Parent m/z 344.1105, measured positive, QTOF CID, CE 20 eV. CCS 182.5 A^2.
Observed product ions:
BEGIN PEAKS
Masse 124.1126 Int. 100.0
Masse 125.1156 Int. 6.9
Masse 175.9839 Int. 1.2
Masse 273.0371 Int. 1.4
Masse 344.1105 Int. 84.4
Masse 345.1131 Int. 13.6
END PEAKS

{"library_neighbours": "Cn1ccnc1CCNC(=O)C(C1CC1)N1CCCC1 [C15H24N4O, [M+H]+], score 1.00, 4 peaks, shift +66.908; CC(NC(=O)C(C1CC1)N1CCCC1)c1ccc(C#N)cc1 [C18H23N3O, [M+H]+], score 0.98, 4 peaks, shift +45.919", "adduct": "[M+H]+", "formula": "C14H21N3O3S2", "fragments": "124.1126 C8H14N+", "smiles": "NS(=O)(=O)c1ccc(CNC(=O)C(C2CC2)N2CCCC2)s1", "name": "2-cyclopropyl-2-(pyrrolidin-1-yl)-N-[(5-sulfamoylthiophen-2-yl)methyl]acetamide"}
